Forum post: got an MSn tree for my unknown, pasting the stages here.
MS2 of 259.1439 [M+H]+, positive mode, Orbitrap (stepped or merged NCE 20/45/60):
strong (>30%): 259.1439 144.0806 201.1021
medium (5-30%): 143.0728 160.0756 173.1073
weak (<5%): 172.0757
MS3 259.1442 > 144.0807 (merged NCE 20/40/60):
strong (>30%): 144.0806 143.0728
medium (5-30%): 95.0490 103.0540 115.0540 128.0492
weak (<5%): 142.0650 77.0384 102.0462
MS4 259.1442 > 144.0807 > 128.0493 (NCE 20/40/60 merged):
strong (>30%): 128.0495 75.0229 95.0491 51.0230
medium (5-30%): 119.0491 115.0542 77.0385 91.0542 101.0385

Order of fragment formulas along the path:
C15H19N2O2+ -(C5H9NO2)-> C10H10N+ -(CH4)-> C9H6N+
formula	C15H18N2O2
smiles	Cc1cc(C(=O)N(C)C(C)CO)c2ccccc2n1
